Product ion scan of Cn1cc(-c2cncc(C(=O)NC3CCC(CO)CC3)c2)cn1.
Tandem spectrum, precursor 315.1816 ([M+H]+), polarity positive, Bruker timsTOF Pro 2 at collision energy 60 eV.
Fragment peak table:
tall [> 30 %]	117.058,118.054 [C7H6N2+],119.061 [C7H7N2+],158.072 [C9H8N3+],160.088 [C9H10N3+],203.094 [C10H11N4O+]
medium [5–30 %]	92.051 [C6H6N+],104.051 [C7H6N+],107.062 [C6H7N2+],117.046 [C7H5N2+],130.066,131.063 [C8H7N2+],133.077 [C8H9N2+],144.056 [C8H6N3+],161.060,185.084 [C10H9N4+]
